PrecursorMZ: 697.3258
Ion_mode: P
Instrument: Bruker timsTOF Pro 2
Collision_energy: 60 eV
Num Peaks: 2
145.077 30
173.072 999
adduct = [2M+H]+
neutral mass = 348.1586
formula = C20H20N4O2
fragments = 173.072 C10H9N2O+
smiles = Cc1nc2cc(C(=O)Nc3ccccc3N3CCCC3=O)ccc2n1C
name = 1,2-dimethyl-N-[2-(2-oxopyrrolidin-1-yl)phenyl]-1H-1,3-benzodiazole-5-carboxamide
